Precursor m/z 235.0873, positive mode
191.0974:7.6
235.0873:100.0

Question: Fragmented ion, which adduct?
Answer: [M+H]+
Question: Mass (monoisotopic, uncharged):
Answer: 234.0805
Question: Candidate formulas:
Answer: C9H15ClF4 (+0.8 ppm), C12H11FN2O2 (-1.8 ppm), C15H10N2O (+3.0 ppm), C13H15O2P (-4.0 ppm), C14H15ClO (-4.8 ppm); 7 CHNOPSFCl formulas within 5 ppm
Question: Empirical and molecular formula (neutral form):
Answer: C12H11FN2O2
Question: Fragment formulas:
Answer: 191.0974 C11H12FN2+
Question: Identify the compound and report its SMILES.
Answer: Cc1nn(-c2ccc(F)cc2)c(C)c1C(=O)O
Question: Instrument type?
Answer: Orbitrap ID-X
Question: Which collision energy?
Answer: 20% (normalized)
